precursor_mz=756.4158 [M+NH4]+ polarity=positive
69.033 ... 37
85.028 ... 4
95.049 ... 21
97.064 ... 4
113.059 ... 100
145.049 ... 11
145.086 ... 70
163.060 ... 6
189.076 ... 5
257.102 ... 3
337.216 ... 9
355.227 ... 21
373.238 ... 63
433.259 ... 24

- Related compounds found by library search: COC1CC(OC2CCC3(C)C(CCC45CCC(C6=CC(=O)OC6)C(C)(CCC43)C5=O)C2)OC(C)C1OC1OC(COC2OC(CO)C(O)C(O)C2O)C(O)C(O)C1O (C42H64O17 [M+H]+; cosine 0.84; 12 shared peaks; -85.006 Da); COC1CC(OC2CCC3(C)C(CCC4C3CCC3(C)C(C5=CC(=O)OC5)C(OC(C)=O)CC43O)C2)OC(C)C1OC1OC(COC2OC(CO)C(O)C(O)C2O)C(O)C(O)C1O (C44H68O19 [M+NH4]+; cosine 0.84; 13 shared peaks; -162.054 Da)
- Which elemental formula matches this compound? C38H58O14
- Which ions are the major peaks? 373.238 C23H33O4+, 145.086 C7H13O3+, 113.059 C6H9O2+
- Likely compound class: Lipids and lipid-like molecules > Steroids and steroid derivatives > Steroid lactones
- Identify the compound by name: Urechitoxin
- SMILES: COC1CC(OC2CCC3(C)C(CCC4C3CCC3(C)C(C5=CC(=O)OC5)C(OC(C)=O)CC43O)C2)OC(C)C1OC1OC(CO)C(O)C(O)C1O
- Instrument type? Orbitrap ID-X
- Which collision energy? 20% (normalized)
